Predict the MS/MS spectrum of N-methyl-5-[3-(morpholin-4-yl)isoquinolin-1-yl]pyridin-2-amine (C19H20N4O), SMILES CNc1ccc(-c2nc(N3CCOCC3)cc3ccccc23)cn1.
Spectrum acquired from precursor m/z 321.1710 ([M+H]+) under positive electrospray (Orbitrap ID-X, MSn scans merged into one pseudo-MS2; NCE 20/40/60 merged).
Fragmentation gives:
220.0870:41 221.0948:16 248.1181:29 249.1135:25 259.0978:23 261.1134:48 275.1292:42 321.1709:100
